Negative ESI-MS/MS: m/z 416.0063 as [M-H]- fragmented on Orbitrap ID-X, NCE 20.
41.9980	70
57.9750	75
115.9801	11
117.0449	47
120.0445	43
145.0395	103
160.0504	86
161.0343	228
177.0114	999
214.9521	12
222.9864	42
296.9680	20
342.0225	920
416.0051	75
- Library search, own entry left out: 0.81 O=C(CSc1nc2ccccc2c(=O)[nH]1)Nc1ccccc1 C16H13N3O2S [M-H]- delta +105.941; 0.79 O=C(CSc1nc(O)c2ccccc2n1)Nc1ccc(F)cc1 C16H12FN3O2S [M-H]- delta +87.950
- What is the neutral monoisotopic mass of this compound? 417.0147
- Formula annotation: C18H16BrN3O2S
- Formula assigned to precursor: C18H15BrN3O2S-
- Top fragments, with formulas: 177.0114 C8H5N2OS-, 41.9980 CNO-
- In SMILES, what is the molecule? c1c(Br)cc(C)c(NC(=O)Cn2nc(-c3ccccc3)oc2=S)c1C
